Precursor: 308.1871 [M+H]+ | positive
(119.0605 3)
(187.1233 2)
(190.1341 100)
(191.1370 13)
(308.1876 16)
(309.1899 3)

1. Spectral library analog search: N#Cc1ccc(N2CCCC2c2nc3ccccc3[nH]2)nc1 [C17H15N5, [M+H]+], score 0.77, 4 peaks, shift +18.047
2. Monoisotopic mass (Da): 307.1797
3. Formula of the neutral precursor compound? C18H21N5
4. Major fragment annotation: 190.1341 C11H16N3+, 119.0605 C7H7N2+
5. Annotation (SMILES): Nc1cc(CN2CCCCC2c2nc3ccccc3[nH]2)ccn1
6. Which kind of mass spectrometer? Bruker timsTOF Pro 2
7. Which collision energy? 20 eV
8. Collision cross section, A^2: 170.3
